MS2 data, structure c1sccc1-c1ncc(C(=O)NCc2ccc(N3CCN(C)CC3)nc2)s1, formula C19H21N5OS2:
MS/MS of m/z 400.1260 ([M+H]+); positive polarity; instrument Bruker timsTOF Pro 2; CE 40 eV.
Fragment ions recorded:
idx,ProductMz,Height,label
1,133.077,210,C8H9N2+
2,176.082,56,C9H10N3O+
3,190.134,145,C11H16N3+
4,193.973,66,C8H4NOS2+
5,211.000,64,C8H7N2OS2+
6,343.069,999,C16H15N4OS2+
7,345.067,126,
8,369.085,98,C18H17N4OS2+
Ion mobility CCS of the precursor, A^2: 207.4
